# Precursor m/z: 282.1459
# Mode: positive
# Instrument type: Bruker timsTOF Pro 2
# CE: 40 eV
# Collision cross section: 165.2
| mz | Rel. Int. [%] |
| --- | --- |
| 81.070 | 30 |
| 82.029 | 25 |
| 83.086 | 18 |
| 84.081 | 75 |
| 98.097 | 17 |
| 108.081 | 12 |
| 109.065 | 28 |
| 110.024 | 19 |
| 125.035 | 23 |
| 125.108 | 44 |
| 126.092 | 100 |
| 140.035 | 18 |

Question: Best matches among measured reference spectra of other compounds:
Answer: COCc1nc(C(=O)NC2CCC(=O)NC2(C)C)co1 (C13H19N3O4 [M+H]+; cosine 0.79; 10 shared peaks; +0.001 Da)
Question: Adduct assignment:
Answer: [M+H]+
Question: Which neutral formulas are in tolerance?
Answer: C10H20FN3O5 (-0.3 ppm), C12H24ClNO4 (-2.7 ppm), C13H19N3O4 (+3.8 ppm); 16 CHNOPSFCl formulas within 10 ppm
Question: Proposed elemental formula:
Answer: C13H19N3O4
Question: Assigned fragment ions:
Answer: 126.092 C7H12NO+, 125.108 C7H13N2+, 84.081 C5H10N+
Question: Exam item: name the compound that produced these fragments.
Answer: N-(2,2-dimethyl-6-oxopiperidin-3-yl)-3-(methoxymethyl)-1,2-oxazole-4-carboxamide
Question: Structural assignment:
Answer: COCc1nocc1C(=O)NC1CCC(=O)NC1(C)C
